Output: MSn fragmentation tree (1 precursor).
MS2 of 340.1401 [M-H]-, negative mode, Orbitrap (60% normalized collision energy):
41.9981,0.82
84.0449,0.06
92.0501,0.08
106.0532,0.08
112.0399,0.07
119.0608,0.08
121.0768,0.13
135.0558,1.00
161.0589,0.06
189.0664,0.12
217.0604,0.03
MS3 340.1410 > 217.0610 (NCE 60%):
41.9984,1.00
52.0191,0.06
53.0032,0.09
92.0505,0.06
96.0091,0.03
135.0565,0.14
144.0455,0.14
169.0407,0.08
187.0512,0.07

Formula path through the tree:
C17H18N5O3- -(C6H9N3)-> C11H9N2O3-
Question: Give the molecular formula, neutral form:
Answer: C17H19N5O3
Question: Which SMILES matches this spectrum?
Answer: CN1C(=O)CC(C(=O)Nc2cccc(C(N)=O)c2)C1c1ccnn1C
